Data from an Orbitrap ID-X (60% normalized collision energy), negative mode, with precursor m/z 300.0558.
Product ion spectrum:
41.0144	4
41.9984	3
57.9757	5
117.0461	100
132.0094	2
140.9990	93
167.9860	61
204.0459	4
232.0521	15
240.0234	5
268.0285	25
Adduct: [M-H]-
Candidate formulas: C21H7N3 (-3.1 ppm), C15H12ClN3O2 (+4.2 ppm), C14H12N3O3P (+4.8 ppm); 24 CHNOPSFCl formulas within 5 ppm
Give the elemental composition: C15H12ClN3O2
Any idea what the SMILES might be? n1[nH]c2ccccc2c1C(=O)Nc1cc(Cl)ccc1OC
